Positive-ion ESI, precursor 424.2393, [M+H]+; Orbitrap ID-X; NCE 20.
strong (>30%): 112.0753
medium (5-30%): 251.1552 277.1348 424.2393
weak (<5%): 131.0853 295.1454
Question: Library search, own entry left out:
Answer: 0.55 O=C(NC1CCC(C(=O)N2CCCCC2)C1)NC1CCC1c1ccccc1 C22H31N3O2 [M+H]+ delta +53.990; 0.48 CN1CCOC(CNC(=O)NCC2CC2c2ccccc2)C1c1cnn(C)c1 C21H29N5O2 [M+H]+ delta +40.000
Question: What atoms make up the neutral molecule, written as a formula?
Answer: C25H30FN3O2
Question: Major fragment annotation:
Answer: 277.1348 C15H18FN2O2+, 251.1552 C14H20FN2O+, 112.0753 C6H10NO+
Question: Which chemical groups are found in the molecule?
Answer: amide, urea, benzene ring, piperidine, aryl fluoride
Question: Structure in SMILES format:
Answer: Cc1ccc(CNC(=O)C2CCN(C(=O)NC3CC(c4ccccc4)C3)CC2)cc1F
